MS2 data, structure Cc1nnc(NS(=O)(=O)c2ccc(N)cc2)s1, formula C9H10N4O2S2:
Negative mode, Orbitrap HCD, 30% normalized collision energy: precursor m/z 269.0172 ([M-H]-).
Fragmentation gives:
82.0295 7
113.0050 24 C3H3N3S-
156.0127 5 C6H6NO2S-
187.9841 8
196.0183 100
269.0169 22 C9H9N4O2S2-
